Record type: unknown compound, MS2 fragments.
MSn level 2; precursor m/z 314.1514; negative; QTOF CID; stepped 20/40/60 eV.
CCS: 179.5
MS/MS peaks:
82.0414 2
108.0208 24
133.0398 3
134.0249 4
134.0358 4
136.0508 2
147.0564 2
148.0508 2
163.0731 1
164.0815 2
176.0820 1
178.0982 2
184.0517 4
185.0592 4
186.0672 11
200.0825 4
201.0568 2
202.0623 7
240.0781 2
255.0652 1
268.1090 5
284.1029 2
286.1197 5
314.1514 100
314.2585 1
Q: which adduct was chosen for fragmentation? [M-H]-. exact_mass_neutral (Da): 315.1583. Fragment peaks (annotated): 286.1197 C15H16N3O3-; 268.1090 C15H14N3O2-; 200.0825 C11H10N3O-; 186.0672 C10H8N3O-; 134.0358 C6H4N3O-; 108.0208 C4H2N3O-. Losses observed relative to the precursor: C2H4 (ethylene) to 286.1197. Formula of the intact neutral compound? C17H21N3O3. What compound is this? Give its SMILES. COc1cccc(Cn2nccc2NC(=O)C2CCC2)c1OC. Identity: N-{1-[(2,3-dimethoxyphenyl)methyl]-1H-pyrazol-5-yl}cyclobutanecarboxamide.
